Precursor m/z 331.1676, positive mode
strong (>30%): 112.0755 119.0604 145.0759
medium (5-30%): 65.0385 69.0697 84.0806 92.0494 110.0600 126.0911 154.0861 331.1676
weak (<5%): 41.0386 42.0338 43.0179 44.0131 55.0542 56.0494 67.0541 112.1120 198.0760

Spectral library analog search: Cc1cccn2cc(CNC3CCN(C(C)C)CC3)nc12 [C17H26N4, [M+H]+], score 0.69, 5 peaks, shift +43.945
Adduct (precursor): [M+H]+
Neutral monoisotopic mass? 330.1613
What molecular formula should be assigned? C15H26N2O4S
Which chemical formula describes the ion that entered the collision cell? C15H27N2O4S+
Functional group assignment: amide; sulfone; piperidine
Deduced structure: CC(=O)N1CCCC(C(=O)N2CCC(C)(C)S(=O)(=O)CC2)C1
Instrument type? Orbitrap ID-X, MSn scans merged into one pseudo-MS2
Energy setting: merged NCE 20/30/40/45/60
